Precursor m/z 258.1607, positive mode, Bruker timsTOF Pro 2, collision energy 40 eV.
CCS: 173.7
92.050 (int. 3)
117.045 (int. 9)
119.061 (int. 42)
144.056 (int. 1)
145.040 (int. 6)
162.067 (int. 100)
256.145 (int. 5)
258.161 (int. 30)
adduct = [M+H]+
candidate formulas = C7H21ClFN7 (+1.3 ppm), C12H20FN3O2 (-2.1 ppm), C15H19N3O (+2.4 ppm), C10H19F4N3 (+7.4 ppm); 8 CHNOPSFCl formulas within 10 ppm
formula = C15H19N3O
fragments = 162.067 C8H8N3O+, 145.040 C8H5N2O+, 119.061 C7H7N2+, 117.045 C7H5N2+, 92.050 C6H6N+
smiles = CC1CCCCC1NC(=O)c1ccc2[nH]cnc2c1
